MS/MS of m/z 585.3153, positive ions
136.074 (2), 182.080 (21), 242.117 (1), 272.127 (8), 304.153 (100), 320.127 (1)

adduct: [2M+Na]+
formula: C15H23NO4
groups: carboxylic acid; amide; methoxy; pyrrolidine
smiles: COCC1(C(=O)O)CCCN1C(=O)C=C1CCCCC1
instrument: Bruker timsTOF Pro 2
collision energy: 20/40/60 eV combined
ccs: 236.4
